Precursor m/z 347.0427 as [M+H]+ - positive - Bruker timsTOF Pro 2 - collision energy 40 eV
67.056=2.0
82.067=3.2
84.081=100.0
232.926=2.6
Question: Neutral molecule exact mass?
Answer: 346.0351
Question: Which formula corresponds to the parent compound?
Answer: C13H19BrN2O2S
Question: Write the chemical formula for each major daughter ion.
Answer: 84.081 C5H10N+
Question: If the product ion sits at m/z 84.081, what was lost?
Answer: C8H10BrNO2S
Question: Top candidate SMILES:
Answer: Cc1ccc(Br)cc1S(=O)(=O)N(C)C1CCNCC1
